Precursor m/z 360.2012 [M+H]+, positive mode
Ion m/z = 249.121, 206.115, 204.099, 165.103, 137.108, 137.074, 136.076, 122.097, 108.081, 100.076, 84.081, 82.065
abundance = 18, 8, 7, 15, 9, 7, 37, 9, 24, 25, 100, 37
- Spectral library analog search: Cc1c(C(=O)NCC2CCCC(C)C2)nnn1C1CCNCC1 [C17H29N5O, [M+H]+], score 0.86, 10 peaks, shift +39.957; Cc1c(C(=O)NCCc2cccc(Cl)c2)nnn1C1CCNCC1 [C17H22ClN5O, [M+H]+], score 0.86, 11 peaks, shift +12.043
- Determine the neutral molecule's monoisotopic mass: 359.1933
- Formula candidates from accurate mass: C16H24F3N5O (+1.7 ppm), C18H33NO2S2 (-3.8 ppm), C16H30ClN5S (+8.0 ppm); 43 CHNOPSFCl formulas within 10 ppm
- Empirical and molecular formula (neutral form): C16H24F3N5O
- Annotate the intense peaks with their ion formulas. 108.081 C7H10N+, 100.076 C5H10NO+, 84.081 C5H10N+, 82.065 C5H8N+
- Do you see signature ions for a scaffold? 84.081 = tetrahydropyridinium (piperidine type)
- SMILES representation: C1CNCCC1n1nnc(C(=O)NC2CCCCC2C(F)(F)F)c1C
- Which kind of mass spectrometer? Bruker timsTOF Pro 2
- Energy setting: 40 eV
- Collision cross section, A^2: 194.4
